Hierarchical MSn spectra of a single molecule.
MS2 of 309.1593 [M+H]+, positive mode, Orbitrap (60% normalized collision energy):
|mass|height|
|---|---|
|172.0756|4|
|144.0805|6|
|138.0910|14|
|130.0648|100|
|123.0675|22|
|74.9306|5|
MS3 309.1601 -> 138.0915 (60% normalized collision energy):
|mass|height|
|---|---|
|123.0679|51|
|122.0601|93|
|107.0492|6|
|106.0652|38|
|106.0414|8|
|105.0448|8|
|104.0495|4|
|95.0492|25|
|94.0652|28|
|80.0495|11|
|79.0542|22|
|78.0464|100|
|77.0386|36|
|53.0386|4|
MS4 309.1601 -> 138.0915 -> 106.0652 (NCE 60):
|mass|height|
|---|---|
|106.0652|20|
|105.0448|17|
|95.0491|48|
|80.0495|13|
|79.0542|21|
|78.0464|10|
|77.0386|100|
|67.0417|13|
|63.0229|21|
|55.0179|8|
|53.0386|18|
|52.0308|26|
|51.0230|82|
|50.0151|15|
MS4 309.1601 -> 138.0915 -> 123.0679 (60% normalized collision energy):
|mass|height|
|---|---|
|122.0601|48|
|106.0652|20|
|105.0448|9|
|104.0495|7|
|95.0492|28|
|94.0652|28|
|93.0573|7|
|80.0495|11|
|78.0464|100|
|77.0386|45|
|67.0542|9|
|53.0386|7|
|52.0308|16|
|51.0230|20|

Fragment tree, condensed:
C19H21N2O2+ -(C11H9NO)-> C8H12NO+ -(CH4O)-> C7H8N+
C19H21N2O2+ -(C11H9NO)-> C8H12NO+ -(CH3)-> C7H9NO+
Which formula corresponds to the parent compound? C19H20N2O2
Translate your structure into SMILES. c1c(C)ccc(OC)c1NC(=O)CCc1cccc2[nH]ccc12
Compound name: 3-(1H-INDOL-4-YL)-N-(2-METHOXY-5-METHYLPHENYL)PROPANAMIDE
